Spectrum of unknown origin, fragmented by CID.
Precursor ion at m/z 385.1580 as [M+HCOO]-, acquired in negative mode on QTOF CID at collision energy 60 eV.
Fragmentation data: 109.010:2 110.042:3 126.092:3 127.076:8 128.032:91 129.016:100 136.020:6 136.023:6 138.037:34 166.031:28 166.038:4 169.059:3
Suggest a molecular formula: C17H22F2N2O3
Connectivity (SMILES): C(CNC(=O)C1CCCCC1)NC(=O)COc1cc(F)ccc1F
Library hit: N-[2-(cyclohexylformamido)ethyl]-2-(2,5-difluorophenoxy)acetamide
